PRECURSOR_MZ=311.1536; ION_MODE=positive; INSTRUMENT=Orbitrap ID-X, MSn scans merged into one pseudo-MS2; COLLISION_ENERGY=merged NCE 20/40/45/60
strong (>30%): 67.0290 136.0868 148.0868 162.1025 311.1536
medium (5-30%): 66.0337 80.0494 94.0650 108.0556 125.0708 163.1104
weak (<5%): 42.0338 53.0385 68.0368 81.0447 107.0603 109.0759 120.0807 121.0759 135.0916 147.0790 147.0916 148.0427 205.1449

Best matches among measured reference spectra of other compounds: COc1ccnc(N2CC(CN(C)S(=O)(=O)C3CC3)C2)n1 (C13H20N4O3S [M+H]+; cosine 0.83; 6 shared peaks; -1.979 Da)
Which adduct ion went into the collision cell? [M+H]+
Monoisotopic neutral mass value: 310.1463
Neutral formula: C14H22N4O2S
Give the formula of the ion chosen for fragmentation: C14H23N4O2S+
Write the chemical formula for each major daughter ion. 163.1104 C9H13N3+, 162.1025 C9H12N3+, 148.0868 C8H10N3+, 136.0868 C7H10N3+, 108.0556 C5H6N3+, 107.0603 C6H7N2+, 80.0494 C5H6N+, 66.0337 C4H4N+
Elucidated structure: Cc1cc(C)nc(N2CC(CN(C)S(=O)(=O)C3CC3)C2)n1
Common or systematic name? N-{[1-(4,6-dimethylpyrimidin-2-yl)azetidin-3-yl]methyl}-N-methylcyclopropanesulfonamide
